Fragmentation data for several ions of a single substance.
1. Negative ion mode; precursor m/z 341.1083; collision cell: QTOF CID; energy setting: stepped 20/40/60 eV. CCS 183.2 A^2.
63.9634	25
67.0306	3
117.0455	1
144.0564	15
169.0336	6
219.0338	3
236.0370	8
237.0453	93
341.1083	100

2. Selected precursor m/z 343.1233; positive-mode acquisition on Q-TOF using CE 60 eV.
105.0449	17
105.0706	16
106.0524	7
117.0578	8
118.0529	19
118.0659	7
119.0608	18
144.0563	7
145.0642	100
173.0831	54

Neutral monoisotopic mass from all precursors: 342.1156 from 341.1083 as [M-H]-; 342.1160 from 343.1233 as [M+H]+.
1. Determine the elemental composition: C17H18N4O2S
2. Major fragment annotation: from the [M-H]- precursor, 237.0453 C9H9N4O2S-; 236.0370 C9H8N4O2S-; 169.0336 C8H9O2S-; 144.0564 C8H6N3-; 63.9634 O2S-
3. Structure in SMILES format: N(Cc1ccc(-n2cccn2)nc1)S(=O)(=O)Cc1ccccc1C
